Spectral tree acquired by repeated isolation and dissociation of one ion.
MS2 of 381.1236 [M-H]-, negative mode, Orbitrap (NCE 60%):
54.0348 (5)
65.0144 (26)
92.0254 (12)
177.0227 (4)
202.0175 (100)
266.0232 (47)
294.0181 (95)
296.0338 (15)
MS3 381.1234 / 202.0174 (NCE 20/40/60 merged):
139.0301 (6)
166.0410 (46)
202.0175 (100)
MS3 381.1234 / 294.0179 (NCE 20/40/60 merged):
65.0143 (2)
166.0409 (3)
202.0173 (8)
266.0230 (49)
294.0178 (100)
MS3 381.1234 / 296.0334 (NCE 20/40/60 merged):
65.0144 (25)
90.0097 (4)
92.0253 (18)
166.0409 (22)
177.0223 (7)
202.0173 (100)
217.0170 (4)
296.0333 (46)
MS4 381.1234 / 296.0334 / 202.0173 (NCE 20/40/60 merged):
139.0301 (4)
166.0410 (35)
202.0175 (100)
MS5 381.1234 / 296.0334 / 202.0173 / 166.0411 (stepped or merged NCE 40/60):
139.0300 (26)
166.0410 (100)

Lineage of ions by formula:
C19H18ClN6O-, minus C5H13N gives C14H5ClN5O-
C19H18ClN6O-, minus C5H11N gives C14H7ClN5O-
FORMULA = C19H19ClN6O
CLASS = Isoquinolines and derivatives
SMILES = CC(CN(C)C)Oc1nc(Nc2cc3cccc(Cl)c3cn2)cnc1C#N
